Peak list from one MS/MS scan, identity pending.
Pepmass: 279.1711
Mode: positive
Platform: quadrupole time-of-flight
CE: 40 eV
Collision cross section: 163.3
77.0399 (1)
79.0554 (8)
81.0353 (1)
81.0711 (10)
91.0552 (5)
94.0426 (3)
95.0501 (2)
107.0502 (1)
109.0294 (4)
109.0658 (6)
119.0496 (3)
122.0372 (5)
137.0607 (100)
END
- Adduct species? [M+H]+
- State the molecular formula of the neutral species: C15H22N2O3
- Key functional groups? amide; pyrrolidine; furan
- What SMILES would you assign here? CC(C)c1occc1C(=O)N1CCC(C(=O)N(C)C)C1
- So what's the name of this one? N,N-dimethyl-1-[2-(propan-2-yl)furan-3-carbonyl]pyrrolidine-3-carboxamide
